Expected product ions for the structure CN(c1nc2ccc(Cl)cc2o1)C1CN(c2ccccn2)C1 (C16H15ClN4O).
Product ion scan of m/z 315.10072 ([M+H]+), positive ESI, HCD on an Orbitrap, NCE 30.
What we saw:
medium [5-30%] at m/z 221.04739, 284.05884, 315.10022.
strong [above 30% of base peak] at m/z 133.07561.
